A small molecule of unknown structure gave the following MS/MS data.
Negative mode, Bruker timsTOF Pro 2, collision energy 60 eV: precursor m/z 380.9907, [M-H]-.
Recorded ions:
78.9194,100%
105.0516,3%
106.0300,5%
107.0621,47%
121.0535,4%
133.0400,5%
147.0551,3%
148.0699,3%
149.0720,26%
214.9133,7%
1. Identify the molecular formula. C15H15BrN2O3S
2. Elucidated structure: CC(=O)Nc1cccc(NS(=O)(=O)c2cc(Br)ccc2C)c1
